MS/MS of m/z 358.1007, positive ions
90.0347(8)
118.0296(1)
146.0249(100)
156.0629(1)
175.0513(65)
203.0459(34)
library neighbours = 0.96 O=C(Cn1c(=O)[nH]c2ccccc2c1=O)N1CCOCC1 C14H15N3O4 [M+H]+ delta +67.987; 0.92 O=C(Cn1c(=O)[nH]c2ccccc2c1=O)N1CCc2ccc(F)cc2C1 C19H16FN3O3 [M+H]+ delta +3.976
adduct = [M+H]+
neutral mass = 357.0925
formula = C18H13F2N3O3
name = 3-[2-(4,6-difluoro-2,3-dihydro-1H-indol-1-yl)-2-oxoethyl]-1,2,3,4-tetrahydroquinazoline-2,4-dione
smiles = O=C(Cn1c(=O)[nH]c2ccccc2c1=O)N1CCc2c(F)cc(F)cc21
instrument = Bruker timsTOF Pro 2
collision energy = 20/40/60 eV combined
ccs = 177.0
